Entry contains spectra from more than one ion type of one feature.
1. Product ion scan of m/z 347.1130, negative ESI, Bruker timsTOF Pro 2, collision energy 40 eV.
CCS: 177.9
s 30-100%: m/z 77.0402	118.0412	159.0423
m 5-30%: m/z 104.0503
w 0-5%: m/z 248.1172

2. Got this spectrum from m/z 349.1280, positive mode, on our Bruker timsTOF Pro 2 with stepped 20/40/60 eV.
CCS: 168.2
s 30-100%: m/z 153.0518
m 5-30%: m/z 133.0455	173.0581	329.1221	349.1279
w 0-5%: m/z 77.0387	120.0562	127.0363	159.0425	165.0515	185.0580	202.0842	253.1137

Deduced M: 348.1203 from 347.1130 as [M-H]-; 348.1207 from 349.1280 as [M+H]+.
1. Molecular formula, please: C17H15F3N4O
2. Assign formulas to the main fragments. from the [M+H]+ precursor, 329.1221 C17H15F2N4O+, 202.0842 C10H11F3N+, 173.0581 C9H8F3+, 159.0425 C8H6F3+, 77.0387 C6H5+
3. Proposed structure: O=C(Cn1nnc2ccccc21)NCCc1ccc(C(F)(F)F)cc1
